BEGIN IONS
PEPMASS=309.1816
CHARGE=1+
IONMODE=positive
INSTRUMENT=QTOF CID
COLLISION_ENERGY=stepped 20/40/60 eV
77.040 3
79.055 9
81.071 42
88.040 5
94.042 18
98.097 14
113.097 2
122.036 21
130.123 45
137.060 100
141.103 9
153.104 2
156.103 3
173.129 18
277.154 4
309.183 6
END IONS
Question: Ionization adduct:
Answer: [M+H]+
Question: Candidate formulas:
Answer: C9H24N8O2S (+0.1 ppm), C16H24N2O4 (+2.3 ppm), C14H29O5P (-3.0 ppm), C14H21FN6O (-5.7 ppm); 22 CHNOPSFCl formulas within 10 ppm
Question: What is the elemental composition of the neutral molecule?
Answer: C16H24N2O4
Question: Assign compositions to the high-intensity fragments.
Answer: 173.129 C8H17N2O2+, 141.103 C7H13N2O+, 137.060 C8H9O2+, 130.123 C7H16NO+, 122.036 C7H6O2+, 98.097 C6H12N+, 94.042 C6H6O+, 81.071 C6H9+
Question: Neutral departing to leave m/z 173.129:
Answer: C8H8O2
Question: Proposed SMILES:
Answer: COCC1(CNC(=O)NCc2ccc(O)c(OC)c2)CCC1
